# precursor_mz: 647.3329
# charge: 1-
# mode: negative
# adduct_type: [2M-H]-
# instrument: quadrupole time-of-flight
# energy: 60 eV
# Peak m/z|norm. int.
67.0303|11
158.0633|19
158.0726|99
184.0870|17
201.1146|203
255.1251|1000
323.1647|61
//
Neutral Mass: 324.1699
Formula: C17H20N6O
Rdbe: 11
Groups: amide; benzene ring; piperazine; imidazole; pyrazole
Smiles: C1CN(C(=O)CCn2cccn2)CCN1c1nc2ccccc2[nH]1
Name: 1-[4-(1H-1,3-benzodiazol-2-yl)piperazin-1-yl]-3-(1H-pyrazol-1-yl)propan-1-one
